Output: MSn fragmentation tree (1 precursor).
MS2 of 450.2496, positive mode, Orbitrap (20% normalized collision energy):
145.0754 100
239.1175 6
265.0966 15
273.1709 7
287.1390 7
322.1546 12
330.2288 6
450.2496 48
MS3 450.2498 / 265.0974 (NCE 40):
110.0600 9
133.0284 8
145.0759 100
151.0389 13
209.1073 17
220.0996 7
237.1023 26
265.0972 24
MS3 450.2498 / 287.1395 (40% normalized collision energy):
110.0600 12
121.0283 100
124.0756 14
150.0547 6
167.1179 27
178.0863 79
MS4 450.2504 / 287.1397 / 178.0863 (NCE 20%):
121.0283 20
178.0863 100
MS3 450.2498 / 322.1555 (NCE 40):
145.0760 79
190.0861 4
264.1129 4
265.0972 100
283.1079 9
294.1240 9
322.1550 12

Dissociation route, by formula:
C25H32N5O3+, minus C9H19N3O gives C16H13N2O2+
C25H32N5O3+, minus C9H13N3 gives C16H19N2O3+, minus C6H7NO gives C10H12NO2+
C25H32N5O3+, minus C6H12N2O gives C19H20N3O2+
Which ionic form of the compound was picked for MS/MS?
[M+H]+
Molecular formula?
C25H31N5O3
2D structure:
Cc1ccc2nc(COc3ccccc3C(=O)NCCCN3CCCC(C(N)=O)C3)cn2c1
